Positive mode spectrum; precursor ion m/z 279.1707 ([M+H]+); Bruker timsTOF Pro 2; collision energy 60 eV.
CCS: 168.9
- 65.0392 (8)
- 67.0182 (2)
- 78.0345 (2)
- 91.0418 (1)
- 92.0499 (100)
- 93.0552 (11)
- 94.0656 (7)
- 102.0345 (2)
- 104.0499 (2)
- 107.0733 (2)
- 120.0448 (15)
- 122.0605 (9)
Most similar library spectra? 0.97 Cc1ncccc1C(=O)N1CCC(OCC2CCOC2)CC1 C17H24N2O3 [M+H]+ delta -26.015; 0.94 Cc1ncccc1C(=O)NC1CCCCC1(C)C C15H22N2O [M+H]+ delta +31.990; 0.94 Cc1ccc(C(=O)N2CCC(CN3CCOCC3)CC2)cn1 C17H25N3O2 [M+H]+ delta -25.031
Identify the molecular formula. C15H22N2O3
Peak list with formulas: 122.0605 C7H8NO+, 120.0448 C7H6NO+, 94.0656 C6H8N+, 92.0499 C6H6N+, 65.0392 C5H5+
Which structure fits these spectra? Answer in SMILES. Cc1ncccc1C(=O)N1CCOC(COC(C)C)C1
